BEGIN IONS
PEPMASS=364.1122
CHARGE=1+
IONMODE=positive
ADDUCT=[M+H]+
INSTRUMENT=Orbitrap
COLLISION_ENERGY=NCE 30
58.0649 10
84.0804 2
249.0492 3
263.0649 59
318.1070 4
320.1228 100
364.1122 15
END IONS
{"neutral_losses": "CO2 (carbon dioxide) to 320.1228", "formula": "C17H18FN3O3S", "smiles": "CN1CCN(c2c(F)cc3c(=O)c(C(=O)O)cn4c3c2SCC4)CC1", "name": "Rufloxacin"}
